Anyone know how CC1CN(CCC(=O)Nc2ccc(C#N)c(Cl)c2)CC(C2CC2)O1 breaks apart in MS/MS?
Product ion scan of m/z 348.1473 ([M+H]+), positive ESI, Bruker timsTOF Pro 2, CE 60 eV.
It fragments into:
79.055/22,
80.051/27,
81.058/15,
82.066/21,
94.066/35,
96.082/45,
123.996/55,
124.113/16,
135.995/29,
151.006/100,
154.123/43,
179.001/28
